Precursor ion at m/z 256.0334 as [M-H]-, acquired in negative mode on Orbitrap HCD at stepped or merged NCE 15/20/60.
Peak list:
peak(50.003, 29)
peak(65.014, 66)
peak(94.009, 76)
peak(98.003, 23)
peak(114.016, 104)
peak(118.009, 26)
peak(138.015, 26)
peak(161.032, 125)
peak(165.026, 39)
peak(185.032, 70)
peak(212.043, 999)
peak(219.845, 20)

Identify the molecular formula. C10H6F3N3O2
What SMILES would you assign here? O=C(O)c1ccn(-c2ccc(C(F)(F)F)cn2)n1
